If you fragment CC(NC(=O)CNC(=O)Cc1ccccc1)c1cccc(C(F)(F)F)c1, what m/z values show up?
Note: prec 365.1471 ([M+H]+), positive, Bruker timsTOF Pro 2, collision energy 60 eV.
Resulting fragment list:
91.055|763, 104.062|23, 120.081|21, 127.035|34, 133.045|999
153.052|625, 173.058|258
Ion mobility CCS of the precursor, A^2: 186.8
